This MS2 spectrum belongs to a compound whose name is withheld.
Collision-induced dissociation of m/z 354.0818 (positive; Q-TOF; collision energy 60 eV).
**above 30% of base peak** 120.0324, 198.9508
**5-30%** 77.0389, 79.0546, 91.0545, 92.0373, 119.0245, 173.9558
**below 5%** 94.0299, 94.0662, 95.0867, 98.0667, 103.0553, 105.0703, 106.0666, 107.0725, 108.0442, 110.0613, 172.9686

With [M+H]+ as the ion type, we get M = 354.0818 - 1.0073 = 353.0745.
Elemental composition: C15H20BrN3O2, +1.8 ppm, RDBE 7.
The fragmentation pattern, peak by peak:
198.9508 C6H4BrN2O+, loss of C9H17NO
120.0324 C6H4N2O+, loss of C9H17BrNO
92.0373 C5H4N2+, loss of C10H17BrNO2
79.0546 C6H7+, loss of C9H14BrN3O2
77.0389 C6H5+, loss of C9H16BrN3O2
Bond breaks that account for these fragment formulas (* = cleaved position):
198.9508 *C(=O)Nc1ccncc1Br
120.0324 *C(=O)Nc1ccncc1*
92.0373 *Nc1ccncc1*
With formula C15H20BrN3O2, the structure that explains the spectrum is c1nccc(NC(=O)N2CC(COC)(C3CCC3)C2)c1Br.
